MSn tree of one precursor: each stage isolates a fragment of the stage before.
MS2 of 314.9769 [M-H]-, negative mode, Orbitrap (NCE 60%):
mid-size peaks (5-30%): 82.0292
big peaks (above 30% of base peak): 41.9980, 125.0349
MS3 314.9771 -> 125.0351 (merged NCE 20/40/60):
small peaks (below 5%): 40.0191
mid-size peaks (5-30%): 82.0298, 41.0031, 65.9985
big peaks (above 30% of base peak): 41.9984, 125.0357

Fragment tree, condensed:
C12H9Cl2N2O2S- -(C7H4Cl2S)-> C5H5N2O2-
Which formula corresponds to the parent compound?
C12H10Cl2N2O2S
Structural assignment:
O=c1cc(CSCc2ccc(Cl)cc2Cl)[nH]c(=O)[nH]1
